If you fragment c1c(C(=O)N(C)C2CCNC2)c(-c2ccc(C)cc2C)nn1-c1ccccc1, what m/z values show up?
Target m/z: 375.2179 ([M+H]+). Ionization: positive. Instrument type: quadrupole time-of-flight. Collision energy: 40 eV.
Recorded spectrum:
{104.050, 35}, {130.066, 28}, {144.082, 90}, {172.076, 42}, {220.113, 32}, {230.097, 94}, {232.101, 99}, {246.116, 42}, {247.124, 792}, {275.119, 1000}
CCS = 200.7
